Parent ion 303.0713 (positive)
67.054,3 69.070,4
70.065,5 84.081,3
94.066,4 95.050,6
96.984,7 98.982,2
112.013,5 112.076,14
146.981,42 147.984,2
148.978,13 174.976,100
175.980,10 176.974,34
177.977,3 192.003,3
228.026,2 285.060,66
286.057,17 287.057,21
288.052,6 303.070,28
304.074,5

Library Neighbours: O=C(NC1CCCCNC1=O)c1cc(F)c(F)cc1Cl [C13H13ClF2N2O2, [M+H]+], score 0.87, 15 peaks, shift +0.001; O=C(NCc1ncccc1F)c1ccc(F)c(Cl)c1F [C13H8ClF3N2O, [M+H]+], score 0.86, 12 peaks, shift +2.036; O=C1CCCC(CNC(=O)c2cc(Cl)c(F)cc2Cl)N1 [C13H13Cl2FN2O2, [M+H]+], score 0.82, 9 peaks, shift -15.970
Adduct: [M+H]+
Formula: C13H13ClF2N2O2
Precursor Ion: C13H14ClF2N2O2+
Fragments: 285.060 C13H12ClF2N2O+; 174.976 C7H2ClF2O+; 146.981 C6H2ClF2+
Neutral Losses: H2O (water) to 285.060
Diagnostic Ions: 84.081 = tetrahydropyridinium (piperidine type)
Name: 4-chloro-2,5-difluoro-N-{[(2R)-6-oxopiperidin-2-yl]methyl}benzamide
Smiles: O=C1CCCC(CNC(=O)c2cc(F)c(Cl)cc2F)N1
Instrument: Bruker timsTOF Pro 2
Collision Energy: 20/40/60 eV combined
Ccs: 167.2
